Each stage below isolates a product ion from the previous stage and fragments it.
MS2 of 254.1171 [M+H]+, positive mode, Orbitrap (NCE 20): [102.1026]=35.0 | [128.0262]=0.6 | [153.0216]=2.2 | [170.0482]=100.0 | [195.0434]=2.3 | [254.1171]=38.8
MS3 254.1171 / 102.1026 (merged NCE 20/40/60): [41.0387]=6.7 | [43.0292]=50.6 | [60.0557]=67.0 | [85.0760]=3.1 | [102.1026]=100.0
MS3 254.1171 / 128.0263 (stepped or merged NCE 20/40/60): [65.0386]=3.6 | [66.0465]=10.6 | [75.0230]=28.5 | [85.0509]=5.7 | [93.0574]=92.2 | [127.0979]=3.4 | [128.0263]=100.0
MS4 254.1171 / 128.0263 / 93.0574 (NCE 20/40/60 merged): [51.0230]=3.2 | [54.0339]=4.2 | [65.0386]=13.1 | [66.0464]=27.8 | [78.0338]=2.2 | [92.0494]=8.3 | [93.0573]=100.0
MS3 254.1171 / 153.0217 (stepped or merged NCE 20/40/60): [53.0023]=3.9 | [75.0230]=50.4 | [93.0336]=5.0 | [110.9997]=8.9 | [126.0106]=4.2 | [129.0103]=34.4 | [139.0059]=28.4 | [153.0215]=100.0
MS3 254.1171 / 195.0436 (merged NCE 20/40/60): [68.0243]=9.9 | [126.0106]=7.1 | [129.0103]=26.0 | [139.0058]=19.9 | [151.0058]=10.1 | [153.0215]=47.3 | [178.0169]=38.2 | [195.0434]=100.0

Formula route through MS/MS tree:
C11H17ClN5+, minus C5H10N4 gives C6H7ClN+, minus Cl gives C6H7N+
C11H17ClN5+, minus C4H11N3 gives C7H6ClN2+
C11H17ClN5+, minus C3H9N gives C8H8ClN4+
FORMULA	C11H16ClN5
CLASS	Organonitrogen compounds / Guanidines
SMILES	CC(C)N=C(N)N=C(N)Nc1ccc(Cl)cc1
NAME	chlorguanide
